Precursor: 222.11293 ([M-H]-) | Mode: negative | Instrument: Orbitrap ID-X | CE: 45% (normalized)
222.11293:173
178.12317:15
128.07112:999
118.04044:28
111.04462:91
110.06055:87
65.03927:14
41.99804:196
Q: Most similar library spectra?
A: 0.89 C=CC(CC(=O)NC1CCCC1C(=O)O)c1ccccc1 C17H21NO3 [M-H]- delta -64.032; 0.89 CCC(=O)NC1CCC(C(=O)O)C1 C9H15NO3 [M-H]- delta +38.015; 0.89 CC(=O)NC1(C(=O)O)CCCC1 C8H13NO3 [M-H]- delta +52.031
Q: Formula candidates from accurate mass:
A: C7H18ClN5O (+1.0 ppm), C6H18N5O2P (+1.8 ppm), C10H19F2NS (-1.9 ppm), C12H17NO3 (-2.9 ppm)
Q: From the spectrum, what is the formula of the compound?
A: C12H17NO3
Q: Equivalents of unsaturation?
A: 5
Q: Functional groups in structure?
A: carboxylic acid; amide
Q: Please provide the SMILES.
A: O=C(O)C1CCC(NC(=O)C2CC=CC2)C1
